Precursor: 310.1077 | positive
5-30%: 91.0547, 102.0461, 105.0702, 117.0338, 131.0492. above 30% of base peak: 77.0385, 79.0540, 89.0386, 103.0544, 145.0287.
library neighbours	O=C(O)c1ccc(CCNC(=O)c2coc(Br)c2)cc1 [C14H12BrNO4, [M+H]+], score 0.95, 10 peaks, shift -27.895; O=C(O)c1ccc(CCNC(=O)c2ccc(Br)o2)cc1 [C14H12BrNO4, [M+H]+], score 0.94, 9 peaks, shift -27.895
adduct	[M+H]+
neutral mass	309.1001
candidate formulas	C18H15NO4 (+1.0 ppm), C8H17Cl2N9 (+6.6 ppm), C7H16F4N5O2P (+8.6 ppm); 48 CHNOPSFCl formulas within 10 ppm
formula	C18H15NO4
fragments	145.0287 C9H5O2+; 131.0492 C9H7O+; 105.0702 C8H9+; 103.0544 C8H7+; 91.0547 C7H7+; 89.0386 C7H5+; 79.0540 C6H7+; 77.0385 C6H5+
diagnostic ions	91.0547 = benzyl/tropylium, 77.0385 = phenyl
groups	carboxylic acid, amide, benzene ring, furan
smiles	N(CCc1ccc(C(=O)O)cc1)C(=O)c1coc2ccccc12
instrument	Bruker timsTOF Pro 2
collision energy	60 eV
ccs	172.2
